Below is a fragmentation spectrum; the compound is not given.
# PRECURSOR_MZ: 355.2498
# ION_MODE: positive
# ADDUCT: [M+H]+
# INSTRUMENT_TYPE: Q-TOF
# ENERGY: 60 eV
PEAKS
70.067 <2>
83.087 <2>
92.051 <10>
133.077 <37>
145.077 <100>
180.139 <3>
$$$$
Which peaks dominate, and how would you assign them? 145.077 C9H9N2+; 133.077 C8H9N2+; 92.051 C6H6N+. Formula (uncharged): C21H30N4O. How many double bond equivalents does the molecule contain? 9. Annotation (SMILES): Cc1ccn2c(CN3CCC(NC(=O)CC4CCCC4)CC3)cnc2c1. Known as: 2-cyclopentyl-N-[1-({7-methylimidazo[1,2-a]pyridin-3-yl}methyl)piperidin-4-yl]acetamide.
